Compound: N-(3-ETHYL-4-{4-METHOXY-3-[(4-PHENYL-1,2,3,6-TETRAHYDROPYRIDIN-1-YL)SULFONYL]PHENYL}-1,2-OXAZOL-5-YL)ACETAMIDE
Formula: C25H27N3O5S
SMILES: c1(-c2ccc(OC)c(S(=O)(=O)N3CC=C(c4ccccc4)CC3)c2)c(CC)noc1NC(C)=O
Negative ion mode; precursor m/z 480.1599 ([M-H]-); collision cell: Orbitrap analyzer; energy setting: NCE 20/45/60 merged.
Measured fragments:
INTENSE (30-100%): 118.029, 155.988, 181.991, 183.983, 217.098, 253.005, 323.069, 480.159
